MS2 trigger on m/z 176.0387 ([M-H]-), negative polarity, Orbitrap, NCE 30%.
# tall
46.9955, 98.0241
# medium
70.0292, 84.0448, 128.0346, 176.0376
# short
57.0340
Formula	C6H11NO3S
Smiles	CSCCC(NC=O)C(=O)O
Name	N-formyl-L-methionine
Reported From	Phaseolus vulgaris, Caenorhabditis elegans
